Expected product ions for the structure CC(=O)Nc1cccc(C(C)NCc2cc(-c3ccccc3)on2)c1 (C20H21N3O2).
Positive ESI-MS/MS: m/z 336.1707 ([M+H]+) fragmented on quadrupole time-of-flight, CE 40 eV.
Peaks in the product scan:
175.0865 [5] C10H11N2O+ / 162.0915 [29] C10H12NO+ / 146.0596 [3] C9H8NO+ / 144.0811 [4] C10H10N+ / 130.0654 [3] C9H8N+
121.0646 [2] / 120.0811 [100] C8H10N+ / 118.0652 [2] C8H8N+ / 105.0335 [4] C7H5O+ / 103.0547 [5] C8H7+
